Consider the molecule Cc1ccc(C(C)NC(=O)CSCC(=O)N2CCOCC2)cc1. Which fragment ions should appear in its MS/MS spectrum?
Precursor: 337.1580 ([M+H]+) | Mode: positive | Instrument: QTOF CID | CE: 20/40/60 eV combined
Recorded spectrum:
86.061   2
91.055   17
100.076   11
103.055   4
104.063   3
115.055   2
117.071   12
119.086   100
174.059   16
202.054   23
219.081   24
337.160   2
